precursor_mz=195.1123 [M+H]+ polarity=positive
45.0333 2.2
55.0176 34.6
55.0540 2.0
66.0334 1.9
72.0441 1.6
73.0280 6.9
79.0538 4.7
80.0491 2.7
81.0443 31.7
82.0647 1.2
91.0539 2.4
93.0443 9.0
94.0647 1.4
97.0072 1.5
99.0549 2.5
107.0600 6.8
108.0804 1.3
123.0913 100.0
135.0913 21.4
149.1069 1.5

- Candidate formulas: C5H15ClN6 (+1.8 ppm), C10H14N2O2 (-2.6 ppm)
- Top-ranked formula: C10H14N2O2
- Detected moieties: carboxylic acid, pyrazole
- Annotation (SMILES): O=C(O)CCn1ncc2c1CCCC2
- Which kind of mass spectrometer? Orbitrap ID-X
- Collision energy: NCE 60
